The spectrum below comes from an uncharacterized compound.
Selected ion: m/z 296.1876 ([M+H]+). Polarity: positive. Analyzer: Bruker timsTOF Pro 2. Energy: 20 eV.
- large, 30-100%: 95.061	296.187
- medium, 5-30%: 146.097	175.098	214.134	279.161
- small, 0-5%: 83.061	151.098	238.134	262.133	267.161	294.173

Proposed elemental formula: C17H21N5. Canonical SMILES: Cc1ccc(C)c(-n2ncc(NCc3cn(C)cn3)c2C)c1.
